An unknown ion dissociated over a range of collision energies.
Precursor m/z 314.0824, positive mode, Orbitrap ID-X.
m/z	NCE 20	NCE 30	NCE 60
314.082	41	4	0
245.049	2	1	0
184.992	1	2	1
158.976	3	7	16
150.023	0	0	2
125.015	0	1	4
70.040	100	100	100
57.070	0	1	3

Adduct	[M+H]+
Fragments	158.976 C7H5Cl2+; 70.040 C2H4N3+
Formula	C14H17Cl2N3O
Smiles	CCCCC(O)(Cn1cncn1)c1ccc(Cl)cc1Cl
Name	Hexaconazole
